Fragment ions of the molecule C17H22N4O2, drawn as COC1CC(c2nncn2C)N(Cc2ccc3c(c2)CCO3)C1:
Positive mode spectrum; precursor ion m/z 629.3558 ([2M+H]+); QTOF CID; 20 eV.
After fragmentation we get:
133.067 (6), 216.114 (3), 232.133 (30), 315.182 (100)
CCS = 240.3
